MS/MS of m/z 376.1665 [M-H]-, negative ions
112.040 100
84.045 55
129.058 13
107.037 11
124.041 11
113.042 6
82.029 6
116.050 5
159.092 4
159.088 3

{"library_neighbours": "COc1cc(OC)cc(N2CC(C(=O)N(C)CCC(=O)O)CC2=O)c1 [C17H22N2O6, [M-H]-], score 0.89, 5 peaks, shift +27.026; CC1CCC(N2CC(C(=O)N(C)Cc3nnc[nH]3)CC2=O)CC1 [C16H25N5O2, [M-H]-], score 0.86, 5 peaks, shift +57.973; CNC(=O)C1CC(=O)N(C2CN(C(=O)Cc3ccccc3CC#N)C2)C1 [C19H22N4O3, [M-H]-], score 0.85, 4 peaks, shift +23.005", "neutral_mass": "377.1739", "candidate_formulas": "C22H23N3O3 (-0.4 ppm), C12H21F2N9O3 (+0.6 ppm), C18H27F3NO2P (+1.7 ppm), C16H31ClF3NOS (-7.7 ppm); 70 CHNOPSFCl formulas within 10 ppm", "formula": "C22H23N3O3", "rdbe": "13", "name": "N-[(1H-indol-2-yl)methyl]-1-(4-methoxyphenyl)-N-methyl-5-oxopyrrolidine-3-carboxamide", "smiles": "COc1ccc(N2CC(C(=O)N(C)Cc3cc4ccccc4[nH]3)CC2=O)cc1", "instrument": "Bruker timsTOF Pro 2", "collision_energy": "60 eV", "ccs": "217.4"}
